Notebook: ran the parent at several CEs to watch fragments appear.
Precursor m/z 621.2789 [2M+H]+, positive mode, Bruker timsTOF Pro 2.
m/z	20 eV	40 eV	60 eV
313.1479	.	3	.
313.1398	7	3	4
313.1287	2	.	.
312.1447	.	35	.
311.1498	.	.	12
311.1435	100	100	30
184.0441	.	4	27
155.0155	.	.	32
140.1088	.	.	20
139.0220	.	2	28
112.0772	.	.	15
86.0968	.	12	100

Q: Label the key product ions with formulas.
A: 184.0441 C8H10NO2S+, 140.1088 C8H14NO+, 139.0220 C7H7OS+, 112.0772 C6H10NO+, 86.0968 C5H12N+
Q: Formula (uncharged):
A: C15H22N2O3S
Q: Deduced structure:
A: Cc1ccc(S(=O)(=O)NCCC(=O)N2CCCCC2)cc1
